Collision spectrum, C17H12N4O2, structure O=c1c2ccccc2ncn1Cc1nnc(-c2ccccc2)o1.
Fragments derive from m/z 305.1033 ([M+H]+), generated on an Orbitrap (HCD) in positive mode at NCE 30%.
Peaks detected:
**LOW ABUNDANCE, below 5%** 202.061
**LESS ABUNDANT, 5-30%** 158.071
**ABUNDANT, above 30% of base peak** 103.054, 105.033, 159.055, 305.104
